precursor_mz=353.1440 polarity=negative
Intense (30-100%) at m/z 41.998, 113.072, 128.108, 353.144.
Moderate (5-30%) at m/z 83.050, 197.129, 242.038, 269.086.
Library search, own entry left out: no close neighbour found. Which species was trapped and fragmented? [M-H]-. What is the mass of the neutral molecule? 354.1510. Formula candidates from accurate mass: C15H27FO6S (+0.1 ppm), C13H21F3N4O4 (-0.6 ppm), C18H24ClFN2O2 (+0.7 ppm), C15H25ClF2N2O3 (-2.5 ppm), C17H29Cl2FO2 (-4.5 ppm); 32 CHNOPSFCl formulas within 5 ppm. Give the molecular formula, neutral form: C18H24ClFN2O2. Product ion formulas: 269.086 C13H15ClFN2O-, 197.129 C10H17N2O2-, 128.108 C7H14NO-, 113.072 C5H9N2O-, 41.998 CNO-. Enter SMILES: CN(CC1(O)CCCC1)C(=O)NC1CC(c2ccc(F)c(Cl)c2)C1. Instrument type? Orbitrap ID-X. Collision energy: NCE 20/30/60 merged.
